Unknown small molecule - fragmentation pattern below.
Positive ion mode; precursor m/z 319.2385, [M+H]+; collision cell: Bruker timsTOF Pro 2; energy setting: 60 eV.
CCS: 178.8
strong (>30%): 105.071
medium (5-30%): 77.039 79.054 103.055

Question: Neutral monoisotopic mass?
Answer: 318.2307
Question: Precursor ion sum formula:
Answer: C19H31N2O2+
Question: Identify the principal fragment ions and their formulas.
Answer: 105.071 C8H9+; 103.055 C8H7+; 79.054 C6H7+; 77.039 C6H5+
Question: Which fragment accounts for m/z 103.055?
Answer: C8H7+
Question: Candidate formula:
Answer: C19H30N2O2
Question: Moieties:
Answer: amide; alcohol; tertiary amine; benzene ring; piperidine
Question: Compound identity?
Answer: (2R)-2-hydroxy-3-methyl-N-({1-[(4-methylphenyl)methyl]piperidin-4-yl}methyl)butanamide
Question: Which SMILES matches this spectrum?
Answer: Cc1ccc(CN2CCC(CNC(=O)C(O)C(C)C)CC2)cc1
